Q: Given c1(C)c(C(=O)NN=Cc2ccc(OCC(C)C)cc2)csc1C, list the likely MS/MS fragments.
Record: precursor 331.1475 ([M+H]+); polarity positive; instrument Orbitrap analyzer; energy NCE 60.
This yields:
strong (>30%): 113.0417 [C6H9S+] 120.0442 [C7H6NO+] 121.0394 139.0211 [C7H7OS+]
medium (5-30%): 65.0383 [C5H5+] 79.0539 [C6H7+] 111.0260 [C6H7S+] 111.0438 121.0517 [C7H7NO+] 138.0371 [C7H8NS+] 163.0502 [C8H7N2O2+]
weak (<5%): 57.0696 [C4H9+] 58.9947 67.0539 [C5H7+] 92.0492 [C6H6N+] 95.0488 [C6H7O+] 122.0597 [C7H8NO+] 146.0236 [C8H4NO2+]
